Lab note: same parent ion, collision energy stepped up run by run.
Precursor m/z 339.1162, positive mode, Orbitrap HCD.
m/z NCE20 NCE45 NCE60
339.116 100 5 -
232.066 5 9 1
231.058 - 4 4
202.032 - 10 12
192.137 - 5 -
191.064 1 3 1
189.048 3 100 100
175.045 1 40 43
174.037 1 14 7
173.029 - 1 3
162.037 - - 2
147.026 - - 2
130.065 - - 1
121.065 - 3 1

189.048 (C10H9N2S+) becomes the base peak at high energy, while 339.116 (C19H19N2O2S+) holds that role at low energy.
adduct: [M+H]+
formula: C19H18N2O2S
smiles: Cc1ccccc1OCC(=O)NCc1cncc(-c2ccsc2)c1
